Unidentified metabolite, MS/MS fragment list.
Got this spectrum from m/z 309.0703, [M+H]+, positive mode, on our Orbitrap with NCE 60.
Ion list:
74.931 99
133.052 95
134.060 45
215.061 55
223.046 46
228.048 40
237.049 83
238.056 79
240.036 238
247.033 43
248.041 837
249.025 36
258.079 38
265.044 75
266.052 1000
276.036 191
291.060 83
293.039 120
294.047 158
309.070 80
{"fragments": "276.036 C16H8N2OS+, 266.052 C15H10N2OS+, 248.041 C15H8N2S+", "formula": "C17H12N2O2S", "smiles": "c1ccsc1-c1cc(-c2cccc(OC)c2)[nH]c(=O)c1C#N", "name": "6-(3-methoxyphenyl)-2-oxo-4-(2-thienyl)-1,2-dihydro-3-pyridinecarbonitrile"}
